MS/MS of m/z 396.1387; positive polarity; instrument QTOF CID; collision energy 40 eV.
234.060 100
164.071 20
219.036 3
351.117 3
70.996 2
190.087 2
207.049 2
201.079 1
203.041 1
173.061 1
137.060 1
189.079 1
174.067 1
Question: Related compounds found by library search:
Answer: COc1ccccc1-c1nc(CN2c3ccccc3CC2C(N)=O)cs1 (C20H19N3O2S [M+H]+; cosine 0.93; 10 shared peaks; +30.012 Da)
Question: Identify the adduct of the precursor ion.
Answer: [M+H]+
Question: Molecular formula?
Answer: C21H21N3O3S
Question: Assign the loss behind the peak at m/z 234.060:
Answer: C9H10N2O
Question: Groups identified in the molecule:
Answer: amide; methoxy; aniline nitrogen; benzene ring; thiazole
Question: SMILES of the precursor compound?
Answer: COc1ccc(-c2nc(CN3c4ccccc4CC3C(N)=O)cs2)c(OC)c1
